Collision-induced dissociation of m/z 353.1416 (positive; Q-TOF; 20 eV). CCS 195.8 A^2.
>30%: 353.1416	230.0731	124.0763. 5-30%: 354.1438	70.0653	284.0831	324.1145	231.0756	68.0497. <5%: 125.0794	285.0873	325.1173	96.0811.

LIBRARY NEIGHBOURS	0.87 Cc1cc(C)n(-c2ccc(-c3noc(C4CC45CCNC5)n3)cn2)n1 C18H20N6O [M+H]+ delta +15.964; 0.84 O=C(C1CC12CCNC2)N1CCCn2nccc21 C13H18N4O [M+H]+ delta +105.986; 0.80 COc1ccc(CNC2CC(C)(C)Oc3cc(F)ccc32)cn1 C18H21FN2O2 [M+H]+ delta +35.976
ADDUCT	[M+H]+
FORMULA	C19H17FN4O2
PRECURSOR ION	C19H18FN4O2+
FRAGMENTS	324.1145 C18H15FN3O2+; 284.0831 C15H11FN3O2+; 230.0731 C12H9FN3O+; 70.0653 C4H8N+; 68.0497 C4H6N+
DIAGNOSTIC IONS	70.0653 = pyrrolinium (proline/pyrrolidine immonium)
SMILES	Fc1ccc(Oc2ccc(-c3noc(C4CC45CCNC5)n3)cn2)cc1
NAME	1-{3-[6-(4-fluorophenoxy)pyridin-3-yl]-1,2,4-oxadiazol-5-yl}-5-azaspiro[2.4]heptane
